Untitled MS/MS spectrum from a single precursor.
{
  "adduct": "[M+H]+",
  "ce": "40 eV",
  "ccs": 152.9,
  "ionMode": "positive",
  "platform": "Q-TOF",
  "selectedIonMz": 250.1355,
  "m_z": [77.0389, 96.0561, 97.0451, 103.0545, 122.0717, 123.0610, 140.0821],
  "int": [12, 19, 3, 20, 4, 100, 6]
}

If [M+H]+ is correct, the neutral compound is 250.1355 - 1.0073 = 249.1282 Da.
Filtering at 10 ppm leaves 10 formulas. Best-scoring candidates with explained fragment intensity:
C13H16FN3O +1.9 ppm, 100%
C16H15N3 +6.5 ppm, 33%
C13H19N3S -7.0 ppm, 33%
C6H13F2N9 +8.1 ppm, 100%
Fragment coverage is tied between C13H16FN3O and C6H13F2N9; the assignment is C13H16FN3O (+1.9 ppm, RDBE 7).
Product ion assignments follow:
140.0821 C6H10N3O+, loss of C7H7F
123.0610 C8H8F+, loss of C5H9N3O
122.0717 C6H8N3+, loss of C7H9FO
103.0545 C8H7+, loss of C5H10FN3O
97.0451 C6H6F+, loss of C7H11N3O
96.0561 C4H6N3+, loss of C9H11FO
77.0389 C6H5+, loss of C7H12FN3O; phenyl
Each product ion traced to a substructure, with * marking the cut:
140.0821 *CNc1ccn(CCO)n1
123.0610 *Cc1c(C)cccc1F
122.0717 *CCn1ccc(NC*)n1
103.0545 *Cc1c(*)cccc1C
We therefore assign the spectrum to Cc1cccc(F)c1CNc1ccn(CCO)n1, a compound of formula C13H16FN3O.
